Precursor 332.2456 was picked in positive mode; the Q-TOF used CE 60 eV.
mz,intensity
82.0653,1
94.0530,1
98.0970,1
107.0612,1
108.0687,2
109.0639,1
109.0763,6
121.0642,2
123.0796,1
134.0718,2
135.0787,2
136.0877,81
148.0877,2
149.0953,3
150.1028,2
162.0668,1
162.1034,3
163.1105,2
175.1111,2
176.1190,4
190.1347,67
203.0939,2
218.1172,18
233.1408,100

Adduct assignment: [M+H]+. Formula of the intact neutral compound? C18H29N5O. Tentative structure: CCc1cc(N2CCC(NC(=O)N3CCCCC3C)CC2)ncn1.
